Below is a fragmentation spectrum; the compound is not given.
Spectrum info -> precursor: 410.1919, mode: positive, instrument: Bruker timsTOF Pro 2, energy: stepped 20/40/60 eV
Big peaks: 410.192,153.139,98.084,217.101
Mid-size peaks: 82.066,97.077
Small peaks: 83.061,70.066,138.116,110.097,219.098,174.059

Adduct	[M+H]+
Formula	C20H28FN3O3S
Smiles	S1(=O)(=O)CCC(N2CCN(CC(=O)N(Cc3ccccc3F)C3CC3)CC2)C1
